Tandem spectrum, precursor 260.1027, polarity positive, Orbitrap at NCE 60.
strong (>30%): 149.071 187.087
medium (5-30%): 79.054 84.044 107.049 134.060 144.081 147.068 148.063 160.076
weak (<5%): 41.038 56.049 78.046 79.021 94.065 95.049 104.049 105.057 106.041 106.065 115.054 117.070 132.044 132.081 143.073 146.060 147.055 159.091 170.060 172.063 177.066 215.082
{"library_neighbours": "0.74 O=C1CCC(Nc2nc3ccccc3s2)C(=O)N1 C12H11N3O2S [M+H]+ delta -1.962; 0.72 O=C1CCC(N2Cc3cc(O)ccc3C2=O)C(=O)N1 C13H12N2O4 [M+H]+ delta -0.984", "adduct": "[M+H]+", "candidate_formulas": "C11H15F2N3S (-0.2 ppm), C13H13N3O3 (-1.0 ppm), C10H17ClF3NO (+1.3 ppm), C9H17F3NO2P (+2.0 ppm), C7H19Cl2N5O (-4.8 ppm); 10 CHNOPSFCl formulas within 5 ppm", "formula": "C13H13N3O3", "fragments": "187.087 C11H11N2O+, 149.071 C8H9N2O+, 84.044 C4H6NO+", "groups": "imide; benzene ring", "smiles": "Cc1ccc2oc(NC3CCC(=O)NC3=O)nc2c1"}
